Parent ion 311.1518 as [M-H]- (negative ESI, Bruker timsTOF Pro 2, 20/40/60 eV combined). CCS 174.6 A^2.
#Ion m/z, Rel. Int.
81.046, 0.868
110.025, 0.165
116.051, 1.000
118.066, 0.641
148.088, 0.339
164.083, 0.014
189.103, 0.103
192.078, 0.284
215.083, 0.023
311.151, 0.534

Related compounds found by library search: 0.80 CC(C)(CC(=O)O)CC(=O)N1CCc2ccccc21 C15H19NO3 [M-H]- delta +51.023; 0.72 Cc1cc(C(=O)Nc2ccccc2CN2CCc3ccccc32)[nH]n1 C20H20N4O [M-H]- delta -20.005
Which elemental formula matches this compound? C17H20N4O2
What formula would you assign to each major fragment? 192.078 C9H10N3O2-, 148.088 C8H10N3-, 118.066 C8H8N-, 116.051 C8H6N-, 81.046 C4H5N2-
Identify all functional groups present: amide, benzene ring, imidazole
Annotated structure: C(=O)(C(C)NC(=O)Cn1ccnc1C)N1CCc2ccccc21
